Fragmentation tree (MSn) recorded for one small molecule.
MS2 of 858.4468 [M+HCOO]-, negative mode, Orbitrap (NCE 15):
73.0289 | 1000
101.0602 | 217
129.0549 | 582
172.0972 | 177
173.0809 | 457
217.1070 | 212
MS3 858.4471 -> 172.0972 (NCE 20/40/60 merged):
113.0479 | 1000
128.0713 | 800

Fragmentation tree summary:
C42H68NO17- -(C34H54O14)-> C8H14NO3-
{"formula": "C41H67NO15", "np_class": "Polyketides; Macrolides; Erythromycins", "smiles": "CCC(=O)OC1CC(=O)OC(C)CC=CC=CC(O)C(C)CC(CC=O)C(OC2OC(C)C(OC3CC(C)(O)C(OC(=O)CC)C(C)O3)C(N(C)C)C2O)C1OC", "name": "Midecamycin", "main_family": "Streptomycetaceae"}
